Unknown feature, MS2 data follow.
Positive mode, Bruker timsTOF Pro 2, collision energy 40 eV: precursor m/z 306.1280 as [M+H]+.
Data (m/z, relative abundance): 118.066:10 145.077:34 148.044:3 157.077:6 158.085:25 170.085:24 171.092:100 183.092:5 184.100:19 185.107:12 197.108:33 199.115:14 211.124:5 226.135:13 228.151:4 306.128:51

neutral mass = 305.1198
precursor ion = C15H20N3O2S+
fragments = 197.108 C13H13N2+, 171.092 C11H11N2+, 170.085 C11H10N2+, 158.085 C10H10N2+, 145.077 C9H9N2+
formula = C15H19N3O2S
rdbe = 8
groups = sulfonamide, benzene ring, piperidine, imidazole
smiles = C1(c2nc(-c3ccccc3)c[nH]2)CCCN(S(C)(=O)=O)C1
name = 1-methanesulfonyl-3-(4-phenyl-1H-imidazol-2-yl)piperidine
